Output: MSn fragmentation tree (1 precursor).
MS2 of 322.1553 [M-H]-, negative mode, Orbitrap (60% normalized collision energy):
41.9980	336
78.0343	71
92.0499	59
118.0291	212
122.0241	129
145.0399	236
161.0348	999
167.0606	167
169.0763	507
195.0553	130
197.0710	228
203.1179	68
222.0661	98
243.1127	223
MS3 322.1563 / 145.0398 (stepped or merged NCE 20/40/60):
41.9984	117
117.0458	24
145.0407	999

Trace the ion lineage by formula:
C19H20N3O2-, minus C11H15NO gives C8H5N2O-
Formula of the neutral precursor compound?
C19H21N3O2
Identify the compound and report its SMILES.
O=C(Nc1ccccc1C(=O)NC1CCCCC1)c1ccncc1
